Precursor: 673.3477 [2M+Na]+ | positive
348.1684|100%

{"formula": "C19H23N3O2", "instrument": "Bruker timsTOF Pro 2", "collision_energy": "60 eV", "ccs": "271.7"}
